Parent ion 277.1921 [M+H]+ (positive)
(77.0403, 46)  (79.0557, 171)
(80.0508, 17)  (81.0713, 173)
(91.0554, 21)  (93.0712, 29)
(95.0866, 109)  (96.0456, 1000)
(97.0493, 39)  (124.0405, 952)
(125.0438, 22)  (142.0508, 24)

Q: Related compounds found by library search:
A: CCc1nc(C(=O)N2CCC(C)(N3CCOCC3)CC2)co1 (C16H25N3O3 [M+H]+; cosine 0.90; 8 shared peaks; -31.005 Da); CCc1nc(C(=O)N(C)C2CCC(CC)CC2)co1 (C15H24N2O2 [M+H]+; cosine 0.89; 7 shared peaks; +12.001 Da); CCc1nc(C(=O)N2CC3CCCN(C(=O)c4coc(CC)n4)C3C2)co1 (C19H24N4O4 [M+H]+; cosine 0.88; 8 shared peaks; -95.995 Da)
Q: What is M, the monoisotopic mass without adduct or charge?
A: 276.1838
Q: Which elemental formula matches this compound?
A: C16H24N2O2
Q: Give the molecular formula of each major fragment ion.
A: 124.0405 C6H6NO2+, 96.0456 C5H6NO+, 81.0713 C6H9+
Q: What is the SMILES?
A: CCc1nc(C(=O)N2CC3(CCCC3)C2C(C)C)co1
Q: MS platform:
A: Bruker timsTOF Pro 2
Q: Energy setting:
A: 60 eV
Q: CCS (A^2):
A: 166.7
